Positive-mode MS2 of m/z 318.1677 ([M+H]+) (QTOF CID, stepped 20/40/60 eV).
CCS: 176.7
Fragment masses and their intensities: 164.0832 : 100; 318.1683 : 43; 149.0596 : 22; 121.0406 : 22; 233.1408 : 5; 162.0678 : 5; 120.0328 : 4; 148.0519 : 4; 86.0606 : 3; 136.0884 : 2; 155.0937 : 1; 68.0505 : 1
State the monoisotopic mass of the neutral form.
317.1600
Looking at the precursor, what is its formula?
C14H20N7O2+
For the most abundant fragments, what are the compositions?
233.1408 C12H17N4O+, 164.0832 C8H10N3O+, 162.0678 C8H8N3O+, 148.0519 C7H6N3O+, 121.0406 C6H5N2O+
State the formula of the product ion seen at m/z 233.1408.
C12H17N4O+
What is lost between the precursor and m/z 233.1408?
C2H3N3O
What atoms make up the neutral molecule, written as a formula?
C14H19N7O2
Rings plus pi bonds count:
9
Functional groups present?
alcohol; aniline nitrogen; urea; pyridine; pyrrolidine
Write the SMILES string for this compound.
CN(C)c1ccc(NC(=O)N2CC(O)C(n3ccnn3)C2)cn1
